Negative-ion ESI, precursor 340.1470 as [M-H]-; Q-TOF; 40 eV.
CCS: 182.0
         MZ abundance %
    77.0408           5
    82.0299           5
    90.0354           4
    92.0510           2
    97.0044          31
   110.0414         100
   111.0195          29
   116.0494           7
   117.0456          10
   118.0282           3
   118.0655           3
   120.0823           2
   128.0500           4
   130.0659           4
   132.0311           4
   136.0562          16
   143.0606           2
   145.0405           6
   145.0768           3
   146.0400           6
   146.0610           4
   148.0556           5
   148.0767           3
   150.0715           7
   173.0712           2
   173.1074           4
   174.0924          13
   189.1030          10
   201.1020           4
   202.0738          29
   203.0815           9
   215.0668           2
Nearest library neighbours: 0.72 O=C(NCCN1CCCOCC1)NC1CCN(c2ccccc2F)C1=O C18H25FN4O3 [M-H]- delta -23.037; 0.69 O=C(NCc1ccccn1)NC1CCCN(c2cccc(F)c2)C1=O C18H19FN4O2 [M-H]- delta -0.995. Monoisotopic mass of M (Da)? 341.1540. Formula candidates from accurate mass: C10H22F2N7O2P (+0.6 ppm), C19H20FN3O2 (+0.9 ppm), C18H25ClFNO2 (-4.4 ppm), C15H26ClF2NO3 (-7.8 ppm), C17H19F4N3 (+8.1 ppm); 42 CHNOPSFCl formulas within 10 ppm. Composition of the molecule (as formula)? C19H20FN3O2. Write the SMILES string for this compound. CC(NC(=O)NC1CCN(c2ccccc2F)C1=O)c1ccccc1.
